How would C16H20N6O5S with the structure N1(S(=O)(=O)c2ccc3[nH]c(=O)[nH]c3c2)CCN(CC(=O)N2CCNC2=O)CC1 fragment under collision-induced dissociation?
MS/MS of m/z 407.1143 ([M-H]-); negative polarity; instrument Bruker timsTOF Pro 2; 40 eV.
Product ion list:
**> 30 %** 364.110	132.033
**5–30 %** 407.115	148.028	195.995	293.071
**≤ 5 %** 321.068	321.061
CCS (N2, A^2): 179.0
